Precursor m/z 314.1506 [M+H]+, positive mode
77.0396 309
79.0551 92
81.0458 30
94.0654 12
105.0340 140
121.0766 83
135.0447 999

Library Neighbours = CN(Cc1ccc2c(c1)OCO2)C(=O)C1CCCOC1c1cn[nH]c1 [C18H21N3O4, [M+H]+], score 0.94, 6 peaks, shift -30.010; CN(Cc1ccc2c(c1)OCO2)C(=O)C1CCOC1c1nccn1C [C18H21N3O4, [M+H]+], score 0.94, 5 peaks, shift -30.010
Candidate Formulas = C10H19N9OS (0.0 ppm), C17H19N3O3 (+2.2 ppm), C8H24N7O2PS (-5.3 ppm), C12H28ClN3S2 (+6.4 ppm), C15H18F3N3O (+10.0 ppm); 35 CHNOPSFCl formulas within 10 ppm
Formula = C17H19N3O3
Precursor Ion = C17H20N3O3+
Fragments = 135.0447 C8H7O2+; 105.0340 C7H5O+; 77.0396 C6H5+
Diagnostic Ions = 135.0447 = methylenedioxybenzyl or methoxybenzoyl, 77.0396 = phenyl
Smiles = C1(C(=O)N(C)Cc2ccc3c(c2)OCO3)CCc2cncn2C1
Name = N-[(1,3-dioxaindan-5-yl)methyl]-N-methyl-5H,6H,7H,8H-imidazo[1,5-a]pyridine-6-carboxamide
Instrument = Bruker timsTOF Pro 2
Collision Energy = 60 eV
Ccs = 175.6
